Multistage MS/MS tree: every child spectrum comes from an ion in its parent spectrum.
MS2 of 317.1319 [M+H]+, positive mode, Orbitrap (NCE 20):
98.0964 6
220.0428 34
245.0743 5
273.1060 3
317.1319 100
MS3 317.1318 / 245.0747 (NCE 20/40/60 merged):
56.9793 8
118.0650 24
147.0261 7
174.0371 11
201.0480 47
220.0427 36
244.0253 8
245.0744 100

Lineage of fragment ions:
C17H21N2O2S+, minus C4H8O gives C13H13N2OS+
{"formula": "C17H20N2O2S", "smiles": "Cc1ccccc1-c1nc(C(=O)N2CCOCC(C)C2)cs1"}
